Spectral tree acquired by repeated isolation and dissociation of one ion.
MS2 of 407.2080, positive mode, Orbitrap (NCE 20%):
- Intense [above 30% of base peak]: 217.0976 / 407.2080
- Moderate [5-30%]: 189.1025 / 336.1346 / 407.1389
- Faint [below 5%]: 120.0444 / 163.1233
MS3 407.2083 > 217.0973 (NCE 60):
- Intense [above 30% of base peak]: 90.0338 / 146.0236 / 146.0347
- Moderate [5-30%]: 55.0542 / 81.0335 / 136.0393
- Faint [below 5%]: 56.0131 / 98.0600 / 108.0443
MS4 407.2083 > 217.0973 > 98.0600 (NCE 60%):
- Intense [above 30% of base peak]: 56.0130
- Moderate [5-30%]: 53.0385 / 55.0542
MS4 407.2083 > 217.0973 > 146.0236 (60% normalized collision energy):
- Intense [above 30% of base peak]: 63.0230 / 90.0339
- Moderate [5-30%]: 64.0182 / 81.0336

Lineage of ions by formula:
C23H27N4O3+ -(C11H14N2O)-> C12H13N2O2+ -(C7H5NO)-> C5H8NO+
C23H27N4O3+ -(C11H14N2O)-> C12H13N2O2+ -(C4H9N)-> C8H4NO2+
1. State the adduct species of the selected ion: [M+H]+
2. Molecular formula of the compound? C23H26N4O3
3. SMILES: O=C(Nc1ccc(C(=O)N2CCCC2)cc1)C(=O)N1CCN(c2ccccc2)CC1
